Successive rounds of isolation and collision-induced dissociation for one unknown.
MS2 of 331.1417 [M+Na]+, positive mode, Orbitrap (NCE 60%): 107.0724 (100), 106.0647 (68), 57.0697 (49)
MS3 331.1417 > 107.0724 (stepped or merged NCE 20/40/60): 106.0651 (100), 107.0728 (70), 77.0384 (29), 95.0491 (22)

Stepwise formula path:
C19H20N2NaO2+ -(C12H11NNaO2)-> C7H9N+
What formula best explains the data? C19H20N2O2. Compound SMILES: O=C(CCc1ccccc1)Nc1cccc(N2CCCC2=O)c1.
